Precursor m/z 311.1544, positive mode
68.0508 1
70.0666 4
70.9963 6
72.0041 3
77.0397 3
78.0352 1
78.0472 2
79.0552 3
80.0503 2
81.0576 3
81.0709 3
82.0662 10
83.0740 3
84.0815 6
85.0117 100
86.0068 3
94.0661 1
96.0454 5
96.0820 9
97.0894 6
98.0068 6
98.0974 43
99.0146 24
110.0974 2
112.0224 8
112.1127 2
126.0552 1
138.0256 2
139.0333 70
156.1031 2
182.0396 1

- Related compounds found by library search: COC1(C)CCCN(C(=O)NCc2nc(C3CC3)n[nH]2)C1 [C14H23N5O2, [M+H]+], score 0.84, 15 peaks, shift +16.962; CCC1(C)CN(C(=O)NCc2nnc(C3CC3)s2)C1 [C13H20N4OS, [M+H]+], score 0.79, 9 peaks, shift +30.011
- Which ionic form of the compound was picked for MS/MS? [M+H]+
- Neutral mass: 310.1463
- Formula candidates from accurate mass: C14H22N4O2S (+2.5 ppm), C21H23Cl (-5.5 ppm), C15H23N2O3P (+8.0 ppm), C18H24ClFO (-9.2 ppm); 29 CHNOPSFCl formulas within 10 ppm
- Give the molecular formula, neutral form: C14H22N4O2S
- List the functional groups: methoxy; urea; piperidine
- Compound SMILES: C1CCC(C)(OC)CN1C(=O)NCc1nnc(C2CC2)s1
- Instrument: Bruker timsTOF Pro 2
- CE: 60 eV
- CCS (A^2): 173.6
